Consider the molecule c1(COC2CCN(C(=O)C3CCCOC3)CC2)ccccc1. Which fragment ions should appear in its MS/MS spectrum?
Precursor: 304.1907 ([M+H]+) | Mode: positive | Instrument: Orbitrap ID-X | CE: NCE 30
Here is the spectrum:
+++ >30%	91.0539 [C7H7+]
++ 5-30%	304.1916 [C18H26NO3+] / 192.1384 [C12H18NO+] / 128.0703 [C6H10NO2+] / 100.0754 [C5H10NO+] / 84.0804 [C5H10N+]
+ <5%	212.1285 [C11H18NO3+] / 123.0238 / 85.0644 [C5H9O+] / 64.0140
